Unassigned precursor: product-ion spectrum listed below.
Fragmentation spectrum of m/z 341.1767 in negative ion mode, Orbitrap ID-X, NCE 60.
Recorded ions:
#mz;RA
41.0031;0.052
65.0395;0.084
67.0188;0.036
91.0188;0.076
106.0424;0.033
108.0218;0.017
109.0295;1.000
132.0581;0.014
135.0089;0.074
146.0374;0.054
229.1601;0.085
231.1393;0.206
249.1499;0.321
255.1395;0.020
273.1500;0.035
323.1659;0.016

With [M-H]- as the ion type, we get M = 341.1767 + 1.0073 = 342.1840.
Neutral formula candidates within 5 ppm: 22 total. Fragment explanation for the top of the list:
C14H26N6O2S +0.5 ppm, 68%
C18H27FO5 -0.8 ppm, 97%
C21H26O4 +2.5 ppm, 100%
On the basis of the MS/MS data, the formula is C21H26O4 (+2.5 ppm; 9 rings and double bonds).
Reading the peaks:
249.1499 C15H21O3-, loss of C6H4O
231.1393 C15H19O2-, loss of C6H6O2
109.0295 C6H5O2-, loss of C15H20O2
91.0188 C6H3O-, loss of C15H22O3
65.0395 C5H5-, loss of C16H20O4
Bond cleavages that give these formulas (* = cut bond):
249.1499 *CCCCCCCCC(=O)c1c(O)cccc1O
231.1393 *C(=O)CCCCCCCCc1ccc(O)cc1
109.0295 *c1c(O)cccc1O
91.0188 *c1ccc(O)cc1
Biosynthetic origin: Polyketides > Aromatic polyketides > Catechols with side chains
Assigned: Malabaricone B / C21H26O4 / c1cc(O)ccc1CCCCCCCCC(=O)c1c(O)cccc1O
